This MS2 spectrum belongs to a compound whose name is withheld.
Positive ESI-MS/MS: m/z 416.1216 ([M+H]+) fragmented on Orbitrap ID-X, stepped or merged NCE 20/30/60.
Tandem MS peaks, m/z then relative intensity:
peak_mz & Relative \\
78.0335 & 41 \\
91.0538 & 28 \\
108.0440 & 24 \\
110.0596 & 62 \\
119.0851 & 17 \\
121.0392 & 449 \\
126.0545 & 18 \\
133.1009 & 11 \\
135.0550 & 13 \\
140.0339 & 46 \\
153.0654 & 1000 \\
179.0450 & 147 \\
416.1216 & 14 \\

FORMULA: C21H16F3N3O3
GROUPS: amide; methoxy; urea; benzene ring; pyridine; trifluoromethyl
SMILES: c1cccc(-c2ccc(NC(=O)NC(=O)c3cnccc3OC)cc2C(F)(F)F)c1
NAME: S1P1 Agonist III
